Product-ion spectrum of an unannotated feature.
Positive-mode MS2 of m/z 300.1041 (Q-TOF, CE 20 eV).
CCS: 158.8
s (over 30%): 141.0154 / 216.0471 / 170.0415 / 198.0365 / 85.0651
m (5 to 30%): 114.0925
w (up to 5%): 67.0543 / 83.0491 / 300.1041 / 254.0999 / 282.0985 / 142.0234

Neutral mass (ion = [M+H]+): 300.1041 - 1.0073 = 299.0968 Da.
Elemental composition C14H15F2NO4 (-0.3 ppm, RDBE 7), picked from 38 formulas within 10 ppm.
Assign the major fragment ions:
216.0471 C9H8F2NO3+, loss of C5H8O
198.0365 C9H6F2NO2+, loss of C5H10O2
170.0415 C8H6F2NO+, loss of C6H10O3
141.0154 C7H3F2O+, loss of C7H13NO3
85.0651 C5H9O+, loss of C9H7F2NO3
The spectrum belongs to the C14H15F2NO4 compound O=C(O)CN(C(=O)c1cc(F)ccc1F)C1CCOCC1.
